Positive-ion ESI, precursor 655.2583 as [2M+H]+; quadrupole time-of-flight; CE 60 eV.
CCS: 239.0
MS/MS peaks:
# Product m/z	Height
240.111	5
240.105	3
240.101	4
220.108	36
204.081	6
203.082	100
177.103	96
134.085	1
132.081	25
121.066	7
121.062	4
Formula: C14H21N3O4S
Fragments: 220.108 C11H14N3O2+; 203.082 C11H11N2O2+; 177.103 C10H13N2O+
Smiles: CC(C)S(=O)(=O)Cc1ccc(NC(C)C(=O)NC(N)=O)cc1
Name: [2-({4-[(propane-2-sulfonyl)methyl]phenyl}amino)propanoyl]urea
